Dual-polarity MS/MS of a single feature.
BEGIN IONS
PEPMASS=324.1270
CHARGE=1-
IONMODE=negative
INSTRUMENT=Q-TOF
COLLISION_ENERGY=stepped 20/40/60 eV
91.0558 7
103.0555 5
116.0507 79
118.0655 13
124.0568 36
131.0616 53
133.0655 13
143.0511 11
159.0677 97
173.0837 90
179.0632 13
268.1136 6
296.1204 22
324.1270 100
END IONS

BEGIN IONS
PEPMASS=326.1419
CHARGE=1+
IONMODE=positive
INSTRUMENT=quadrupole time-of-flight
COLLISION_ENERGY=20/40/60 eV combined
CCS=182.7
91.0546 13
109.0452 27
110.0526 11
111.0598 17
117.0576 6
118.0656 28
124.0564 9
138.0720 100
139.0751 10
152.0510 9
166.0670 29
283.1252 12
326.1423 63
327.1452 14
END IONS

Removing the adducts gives 325.1343 from 324.1270 as [M-H]-, 325.1346 from 326.1419 as [M+H]+.
1. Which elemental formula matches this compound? C17H16FN5O
2. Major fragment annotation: from the [M-H]- precursor, 173.0837 C9H9N4-, 159.0677 C8H7N4-, 124.0568 C7H7FN-, 118.0655 C8H8N-, 116.0507 C8H6N-
3. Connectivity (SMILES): Cc1ccc(NC(=O)Cn2nnc(-c3ccccc3C)n2)cc1F
